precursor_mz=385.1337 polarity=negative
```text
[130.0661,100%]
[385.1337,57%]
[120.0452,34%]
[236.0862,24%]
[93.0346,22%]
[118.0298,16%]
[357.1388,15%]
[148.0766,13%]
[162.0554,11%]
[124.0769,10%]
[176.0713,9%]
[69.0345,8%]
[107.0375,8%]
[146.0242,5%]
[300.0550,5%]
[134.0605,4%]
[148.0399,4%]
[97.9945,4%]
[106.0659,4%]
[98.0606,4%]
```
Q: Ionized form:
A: [M-H]-
Q: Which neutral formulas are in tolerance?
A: C19H22N4O3S (-0.7 ppm), C18H26O7S (+2.7 ppm), C20H23N2O4P (+3.7 ppm), C9H23ClF4N8S (+4.8 ppm); 58 CHNOPSFCl formulas within 5 ppm
Q: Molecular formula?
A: C19H22N4O3S
Q: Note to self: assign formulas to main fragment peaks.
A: 130.0661 C9H8N-, 120.0452 C7H6NO-, 93.0346 C6H5O-
Q: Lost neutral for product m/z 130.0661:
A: C10H13N3O3S
Q: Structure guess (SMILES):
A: CC1Oc2ccccc2N(CC(=O)NC2CCN(c3nccs3)CC2)C1=O
Q: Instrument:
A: Orbitrap ID-X, MSn scans merged into one pseudo-MS2
Q: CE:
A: merged NCE 20/30/40/60
